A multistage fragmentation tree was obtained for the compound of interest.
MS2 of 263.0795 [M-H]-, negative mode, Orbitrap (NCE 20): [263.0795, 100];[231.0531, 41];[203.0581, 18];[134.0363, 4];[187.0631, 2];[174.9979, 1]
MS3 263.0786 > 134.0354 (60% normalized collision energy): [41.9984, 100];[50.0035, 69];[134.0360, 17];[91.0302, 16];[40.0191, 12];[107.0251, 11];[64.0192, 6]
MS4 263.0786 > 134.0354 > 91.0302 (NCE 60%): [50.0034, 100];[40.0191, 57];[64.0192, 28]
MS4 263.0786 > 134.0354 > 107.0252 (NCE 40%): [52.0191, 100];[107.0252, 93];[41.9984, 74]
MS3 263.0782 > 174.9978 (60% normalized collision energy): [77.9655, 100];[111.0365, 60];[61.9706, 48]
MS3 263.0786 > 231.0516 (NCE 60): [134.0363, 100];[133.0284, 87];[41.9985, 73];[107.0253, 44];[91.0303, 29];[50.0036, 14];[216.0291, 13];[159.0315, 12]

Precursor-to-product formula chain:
C11H11N4O4- -(C5H7NO3)-> C6H4N3O- -(CHNO)-> C5H3N2-
C11H11N4O4- -(C5H7NO3)-> C6H4N3O- -(CHN)-> C5H3N2O-
C11H11N4O4- -(CH4O)-> C10H7N4O3-
1. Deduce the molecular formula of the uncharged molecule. C11H12N4O4
2. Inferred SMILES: COC(=O)C(C)NC(=O)c1ccc2[nH]c(=O)[nH]c2n1
3. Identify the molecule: methyl (2S)-2-({2-oxo-1H,2H,3H-imidazo[4,5-b]pyridin-5-yl}formamido)propanoate
